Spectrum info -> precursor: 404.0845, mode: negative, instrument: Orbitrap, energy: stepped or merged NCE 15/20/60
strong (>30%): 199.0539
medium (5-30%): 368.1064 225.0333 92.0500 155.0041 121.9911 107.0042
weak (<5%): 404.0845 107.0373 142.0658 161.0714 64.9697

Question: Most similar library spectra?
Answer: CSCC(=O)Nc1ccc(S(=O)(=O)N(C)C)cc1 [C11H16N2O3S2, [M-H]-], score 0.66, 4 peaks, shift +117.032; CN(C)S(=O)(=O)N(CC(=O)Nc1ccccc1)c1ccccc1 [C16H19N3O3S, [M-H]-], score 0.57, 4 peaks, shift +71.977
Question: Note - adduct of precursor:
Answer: [M+Cl]-
Question: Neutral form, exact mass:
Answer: 369.1147
Question: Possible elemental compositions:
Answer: C14H22F2NO6P (-0.5 ppm), C15H22ClF2NO5 (-1.0 ppm), C19H19N3O3S (+1.0 ppm), C17H21F2N3S2 (+1.6 ppm), C14H26Cl2N3O2P (+3.1 ppm); 53 CHNOPSFCl formulas within 5 ppm
Question: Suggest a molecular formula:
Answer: C19H19N3O3S
Question: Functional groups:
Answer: sulfonamide, urea, benzene ring
Question: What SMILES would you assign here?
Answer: CCNS(=O)(=O)c1ccc(NC(=O)Nc2cccc3ccccc23)cc1
Question: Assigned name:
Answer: N-ethyl-4-[(naphthalen-1-ylcarbamoyl)amino]benzenesulfonamide
